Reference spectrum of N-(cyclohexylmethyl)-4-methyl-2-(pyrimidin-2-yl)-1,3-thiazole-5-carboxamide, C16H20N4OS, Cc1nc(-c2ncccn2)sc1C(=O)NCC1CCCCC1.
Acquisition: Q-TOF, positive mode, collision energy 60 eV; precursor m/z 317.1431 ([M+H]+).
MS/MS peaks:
peak_mz: [204.023, 178.044, 177.036, 176.028, 151.033, 145.064, 137.017, 134.072, 123.002, 120.056, 118.053, 111.002, 107.061, 106.041, 93.045, 79.030, 73.012, 70.996]
i: [4, 100, 4, 5, 4, 3, 19, 18, 5, 3, 4, 2, 3, 48, 10, 11, 11, 2]
annotation: ["C9H6N3OS+", "C8H8N3S+", null, "C8H6N3S+", "C7H7N2S+", null, "C6H5N2S+", null, "C5H3N2S+", null, null, "C4H3N2S+", null, null, null, "C4H3N2+", null, null]
